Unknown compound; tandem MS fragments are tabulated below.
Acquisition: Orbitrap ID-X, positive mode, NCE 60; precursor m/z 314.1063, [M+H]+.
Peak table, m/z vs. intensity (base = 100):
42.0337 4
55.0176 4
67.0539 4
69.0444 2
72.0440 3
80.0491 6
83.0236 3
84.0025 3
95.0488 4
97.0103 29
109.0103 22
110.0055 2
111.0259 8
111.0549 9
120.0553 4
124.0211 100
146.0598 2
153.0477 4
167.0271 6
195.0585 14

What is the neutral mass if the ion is [M+H]+? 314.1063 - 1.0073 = 313.0990 Da.
There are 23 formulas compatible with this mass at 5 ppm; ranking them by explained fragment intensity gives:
C15H15N5OS -2.3 ppm, 100%
C7H17ClFN9S -3.2 ppm, 89%
C14H19NO5S +2.0 ppm, 82%
C10H15F4N5S +1.9 ppm, 81%
C9H20ClN5O3S +4.7 ppm, 39%
With C15H15N5OS, the peak at m/z 111.0549 becomes C5H7N2O+; with C7H17ClFN9S it stays unassigned.
Preferred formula C15H15N5OS -- -2.3 ppm, RDBE 11, strongest fragment support.
The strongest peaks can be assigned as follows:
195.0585 C9H11N2OS+, loss of C6H5N3
167.0271 C7H7N2OS+, loss of C8H9N3
124.0211 C6H6NS+, loss of C9H10N4O
111.0549 C5H7N2O+, loss of C10H9N3S
109.0103 C6H5S+, loss of C9H11N5O
So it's N(N=C(C)c1cccs1)C(=O)CCn1nnc2ccccc21, which fits C15H15N5OS.
